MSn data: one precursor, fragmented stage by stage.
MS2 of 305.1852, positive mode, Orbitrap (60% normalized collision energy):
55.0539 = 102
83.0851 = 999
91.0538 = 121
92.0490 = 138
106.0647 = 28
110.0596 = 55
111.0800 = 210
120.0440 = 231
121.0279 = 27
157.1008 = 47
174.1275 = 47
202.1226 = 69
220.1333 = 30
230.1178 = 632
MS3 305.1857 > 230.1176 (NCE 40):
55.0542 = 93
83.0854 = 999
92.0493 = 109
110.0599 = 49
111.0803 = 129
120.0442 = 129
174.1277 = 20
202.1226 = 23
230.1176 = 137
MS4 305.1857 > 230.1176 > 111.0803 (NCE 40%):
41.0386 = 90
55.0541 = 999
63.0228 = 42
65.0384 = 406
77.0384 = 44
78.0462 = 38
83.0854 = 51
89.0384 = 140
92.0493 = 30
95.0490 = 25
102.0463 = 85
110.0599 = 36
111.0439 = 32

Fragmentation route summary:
C17H25N2O3+ -(C3H9NO)-> C14H16NO2+ -(C7H5NO)-> C7H11O+
PRECURSOR_TYPE: [M+H]+. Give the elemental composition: C17H24N2O3. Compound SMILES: c1c(NC(=O)C2CCCCC2)cccc1C(=O)NCCOC. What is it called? 3-[(cyclohexylcarbonyl)amino]-N-(2-methoxyethyl)benzamide.
